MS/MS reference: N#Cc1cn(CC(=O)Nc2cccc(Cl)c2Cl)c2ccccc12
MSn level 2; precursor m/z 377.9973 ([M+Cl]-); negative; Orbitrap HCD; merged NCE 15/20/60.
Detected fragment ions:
# HIGH (>30%)
342.020 [C17H10Cl2N3O-]
# MID (5-30%)
141.046 [C9H5N2-]; 153.046 [C10H5N2-]; 155.061 [C10H7N2-]; 159.972 [C6H4Cl2N-]
